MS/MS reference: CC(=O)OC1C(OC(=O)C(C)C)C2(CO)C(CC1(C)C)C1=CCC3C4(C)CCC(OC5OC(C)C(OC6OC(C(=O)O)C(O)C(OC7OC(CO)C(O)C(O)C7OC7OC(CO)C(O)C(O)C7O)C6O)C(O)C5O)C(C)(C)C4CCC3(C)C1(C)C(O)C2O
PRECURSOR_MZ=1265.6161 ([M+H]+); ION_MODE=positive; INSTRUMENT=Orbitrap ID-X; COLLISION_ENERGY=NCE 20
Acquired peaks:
85.0282  66; 111.0439  30; 127.0386  23; 129.0543  51
141.0178  31; 145.0493  43; 147.0651  37; 159.0285  26
163.0601  100; 305.0862  22; 309.1185  42; 321.0816  40
435.3251  25; 453.3368  31
